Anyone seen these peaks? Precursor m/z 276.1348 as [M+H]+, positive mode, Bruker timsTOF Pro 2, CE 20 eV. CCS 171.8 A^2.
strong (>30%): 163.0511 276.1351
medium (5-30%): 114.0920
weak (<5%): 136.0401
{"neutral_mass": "275.1270", "formula": "C14H17N3O3", "precursor_ion": "C14H18N3O3+", "fragments": "163.0511 C8H7N2O2+, 114.0920 C6H12NO+", "smiles": "c12cncn1ccc(C(=O)OCCC(=O)NC(C)C)c2"}
